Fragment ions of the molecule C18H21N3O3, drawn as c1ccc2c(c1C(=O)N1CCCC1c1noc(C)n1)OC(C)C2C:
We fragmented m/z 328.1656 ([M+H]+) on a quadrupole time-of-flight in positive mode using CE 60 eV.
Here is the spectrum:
BIG PEAKS, above 30% of base peak:
105.034 [C7H5O+]; 133.029 [C8H5O2+]
MID-SIZE PEAKS, 5-30%:
77.039 [C6H5+]; 91.055 [C7H7+]; 132.057 [C7H6N3+]; 147.044 [C9H7O2+]; 175.076 [C11H11O2+]
SMALL PEAKS, below 5%:
131.050 [C9H7O+]
